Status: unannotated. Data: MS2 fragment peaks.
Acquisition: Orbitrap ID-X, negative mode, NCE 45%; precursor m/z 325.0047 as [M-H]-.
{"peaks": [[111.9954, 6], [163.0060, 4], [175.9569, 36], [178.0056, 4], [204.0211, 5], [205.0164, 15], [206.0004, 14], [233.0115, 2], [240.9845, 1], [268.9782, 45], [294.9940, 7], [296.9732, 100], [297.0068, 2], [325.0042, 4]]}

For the [M-H]- case the neutral comes to 325.0047 + 1.0073 = 326.0120 Da.
Accurate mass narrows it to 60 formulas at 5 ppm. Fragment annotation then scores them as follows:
C10H13F2N2O2PS2 -1.3 ppm, 99%
C11H13ClF2N2OS2 -1.9 ppm, 89%
C12H11N2O5PS -2.0 ppm, 99%
C13H11ClN2O4S -2.5 ppm, 99%
C6H10F4N4O3S2 -3.3 ppm, 87%
Both C13H11ClN2O4S and C12H11N2O5PS account for the product ions equally. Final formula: C13H11ClN2O4S (-2.5 ppm, RDBE 9).
Annotated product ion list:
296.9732 C11H6ClN2O4S-, loss of ethylene (C2H4)
294.9940 C12H8ClN2O3S-, loss of formaldehyde (CH2O)
268.9782 C10H6ClN2O3S-, loss of C3H4O
175.9569 C5H3ClNO2S-, loss of C8H7NO2
111.9954 C5H3ClN-, loss of C8H7NO4S
Substructure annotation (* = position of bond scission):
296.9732 *Oc1ccc(NS(=O)(=O)c2ccc(Cl)nc2)cc1O*
175.9569 *S(=O)(=O)c1ccc(Cl)nc1
111.9954 *c1ccc(Cl)nc1
On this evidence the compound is 6-chloro-N-(2,3-dihydro-1,4-benzodioxin-6-yl)-3-pyridinesulfonamide (C13H11ClN2O4S), SMILES O=S(=O)(Nc1ccc2c(c1)OCCO2)c1ccc(Cl)nc1.
